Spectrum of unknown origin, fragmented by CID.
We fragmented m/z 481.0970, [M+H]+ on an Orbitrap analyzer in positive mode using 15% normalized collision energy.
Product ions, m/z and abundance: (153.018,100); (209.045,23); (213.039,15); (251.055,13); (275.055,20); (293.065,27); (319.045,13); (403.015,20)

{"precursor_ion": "C21H21O13+", "formula": "C21H20O13", "class": "Benzenoids / Benzene and substituted derivatives", "np_class": "Shikimates and Phenylpropanoids; Coumarins; Isocoumarins", "name": "11-o-Galloylbergenin", "smiles": "COc1c(O)cc2c(c1O)C1OC(COC(=O)c3cc(O)c(O)c(O)c3)C(O)C(O)C1OC2=O", "reported_from": "Peltophorum africanum, Mallotus japonicus, Lotus japonicus, Lotus corniculatus and others"}
